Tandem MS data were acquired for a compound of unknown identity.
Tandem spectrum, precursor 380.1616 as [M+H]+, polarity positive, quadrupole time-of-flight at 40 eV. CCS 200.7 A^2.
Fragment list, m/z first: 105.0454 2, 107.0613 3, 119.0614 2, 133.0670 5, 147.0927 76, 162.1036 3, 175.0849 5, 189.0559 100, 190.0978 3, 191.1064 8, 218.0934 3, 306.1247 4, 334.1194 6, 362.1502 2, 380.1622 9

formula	C21H21N3O4
name	7-methoxy-3-methyl-N-[2-oxo-1-(pyridin-3-yl)piperidin-3-yl]-1-benzofuran-2-carboxamide
smiles	COc1cccc2c(C)c(C(=O)NC3CCCN(c4cccnc4)C3=O)oc12
